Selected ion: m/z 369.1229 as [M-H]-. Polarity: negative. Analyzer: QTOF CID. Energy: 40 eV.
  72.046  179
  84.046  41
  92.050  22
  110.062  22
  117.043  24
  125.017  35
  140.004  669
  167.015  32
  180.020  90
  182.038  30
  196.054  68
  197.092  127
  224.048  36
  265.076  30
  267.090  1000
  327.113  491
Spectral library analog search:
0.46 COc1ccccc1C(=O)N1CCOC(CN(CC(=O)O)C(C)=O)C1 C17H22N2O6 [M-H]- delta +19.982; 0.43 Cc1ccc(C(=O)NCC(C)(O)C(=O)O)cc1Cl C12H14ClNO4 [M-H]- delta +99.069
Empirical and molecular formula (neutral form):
C17H23ClN2O5
Label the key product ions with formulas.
327.113 C15H20ClN2O4-; 267.090 C13H16ClN2O2-; 224.048 C11H11ClNO2-; 196.054 C10H11ClNO-; 140.004 C7H5ClO-; 125.017 C7H6Cl-; 84.046 C4H6NO-; 72.046 C3H6NO-
Give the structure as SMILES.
COc1ccc(Cl)cc1CN1CCOC(CN(CC(=O)O)C(C)=O)C1
